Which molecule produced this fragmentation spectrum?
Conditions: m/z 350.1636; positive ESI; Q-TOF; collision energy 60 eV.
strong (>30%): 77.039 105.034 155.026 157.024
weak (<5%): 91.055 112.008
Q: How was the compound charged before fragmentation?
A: [M+H]+
Q: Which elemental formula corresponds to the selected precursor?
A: C18H25ClN3O2+
Q: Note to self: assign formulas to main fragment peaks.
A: 155.026 C8H8ClO+, 105.034 C7H5O+, 91.055 C7H7+, 77.039 C6H5+
Q: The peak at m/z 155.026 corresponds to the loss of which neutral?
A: C10H17N3O
Q: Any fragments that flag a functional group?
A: 91.055 = benzyl/tropylium; 77.039 = phenyl
Q: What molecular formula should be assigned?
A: C18H24ClN3O2
Q: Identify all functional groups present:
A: methoxy, tertiary amine, benzene ring, piperidine, aryl chloride
Q: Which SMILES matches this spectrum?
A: CCc1nnc(C2CCCN(Cc3ccc(OC)c(Cl)c3)C2C)o1
